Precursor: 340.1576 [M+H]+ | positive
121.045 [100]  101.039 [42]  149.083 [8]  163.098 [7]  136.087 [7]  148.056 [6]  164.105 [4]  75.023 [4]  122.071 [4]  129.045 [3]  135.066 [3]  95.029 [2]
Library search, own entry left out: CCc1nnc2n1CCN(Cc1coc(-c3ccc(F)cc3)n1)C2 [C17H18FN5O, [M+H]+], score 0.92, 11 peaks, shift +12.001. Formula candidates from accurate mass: C18H18FN5O (+2.3 ppm), C17H23ClFN3O (-3.1 ppm), C18H21N5S (-4.3 ppm), C16H28Cl2FNO (-8.5 ppm); 41 CHNOPSFCl formulas within 10 ppm. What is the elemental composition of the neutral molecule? C18H18FN5O. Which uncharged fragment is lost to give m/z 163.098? C10H8FNO. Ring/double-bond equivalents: 12. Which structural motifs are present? tertiary amine; benzene ring; aryl fluoride. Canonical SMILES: Fc1ccc(-c2nc(CN3CCn4c(nnc4C4CC4)C3)co2)cc1. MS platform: Bruker timsTOF Pro 2. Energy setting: 60 eV. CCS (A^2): 175.1.
